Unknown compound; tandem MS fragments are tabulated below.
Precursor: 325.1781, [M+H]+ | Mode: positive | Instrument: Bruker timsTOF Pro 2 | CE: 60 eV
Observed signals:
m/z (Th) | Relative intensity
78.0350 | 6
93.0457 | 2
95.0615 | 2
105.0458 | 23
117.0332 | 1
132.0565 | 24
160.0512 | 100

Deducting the [M+H]+ adduct from the precursor gives 325.1781 - 1.0073 = 324.1708 Da.
Taking C17H20N6O from the 34 candidates at 10 ppm (+3.0 ppm error, RDBE 11).
The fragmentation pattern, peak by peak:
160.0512 C8H6N3O+, loss of C9H15N3
132.0565 C7H6N3+, loss of C10H15N3O
105.0458 C6H5N2+, loss of C11H16N4O
78.0350 C5H4N+, loss of C12H17N5O
Taken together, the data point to Cc1ccn2ncc(C(=O)N3CCCC(c4cc(C)[nH]n4)C3)c2n1 (C17H20N6O).
Stereo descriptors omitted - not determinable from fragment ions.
